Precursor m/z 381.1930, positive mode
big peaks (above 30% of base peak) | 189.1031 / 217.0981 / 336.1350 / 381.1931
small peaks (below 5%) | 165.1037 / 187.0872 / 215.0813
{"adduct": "[M+H]+", "formula": "C21H24N4O3", "precursor_ion": "C21H25N4O3+", "fragments": "336.1350 C19H18N3O3+, 217.0981 C12H13N2O2+, 215.0813 C12H11N2O2+, 189.1031 C11H13N2O+, 187.0872 C11H11N2O+", "smiles": "CCCn1c(=O)n(CC(=O)Nc2cccc(C(=O)N(C)C)c2)c2ccccc21", "instrument": "Bruker timsTOF Pro 2", "collision_energy": "20 eV", "ccs": "185.3"}
